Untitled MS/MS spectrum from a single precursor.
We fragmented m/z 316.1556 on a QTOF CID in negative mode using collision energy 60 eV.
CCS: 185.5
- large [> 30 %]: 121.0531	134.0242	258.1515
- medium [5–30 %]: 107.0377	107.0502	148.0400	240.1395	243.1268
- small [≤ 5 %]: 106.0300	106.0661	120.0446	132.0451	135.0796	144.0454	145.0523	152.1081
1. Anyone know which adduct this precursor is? [M-H]-
2. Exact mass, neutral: 317.1627
3. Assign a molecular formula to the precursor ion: C18H22NO4-
4. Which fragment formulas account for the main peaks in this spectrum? 258.1515 C16H20NO2-; 243.1268 C15H17NO2-; 240.1395 C16H18NO-; 148.0400 C8H6NO2-; 134.0242 C7H4NO2-; 132.0451 C8H6NO-; 121.0531 C7H7NO-; 107.0502 C7H7O-
5. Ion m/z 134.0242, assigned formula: C7H4NO2-
6. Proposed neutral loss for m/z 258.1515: C2H2O2
7. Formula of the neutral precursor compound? C18H23NO4
8. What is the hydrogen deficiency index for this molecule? 8
9. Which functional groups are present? carboxylic acid, amide, benzene ring
10. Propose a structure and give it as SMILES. Cc1cc(OCC(=O)O)ccc1NC(=O)CC1CC2CCC1C2
